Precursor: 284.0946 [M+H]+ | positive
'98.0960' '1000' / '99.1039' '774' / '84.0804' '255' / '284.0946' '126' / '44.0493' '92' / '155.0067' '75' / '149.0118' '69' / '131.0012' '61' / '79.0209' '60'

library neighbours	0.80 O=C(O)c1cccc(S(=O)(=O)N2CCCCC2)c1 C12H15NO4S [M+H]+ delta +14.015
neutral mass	283.0878
candidate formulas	C14H10FN5O (+1.4 ppm), C13H17NO4S (-1.8 ppm), C11H11F2N5O2 (-2.7 ppm); 11 CHNOPSFCl formulas within 5 ppm
formula	C13H17NO4S
fragments	44.0493 C2H6N+
smiles	CC1CCN(S(=O)(=O)c2ccc(C(=O)O)cc2)CC1
instrument	Orbitrap ID-X
collision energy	30% (normalized)
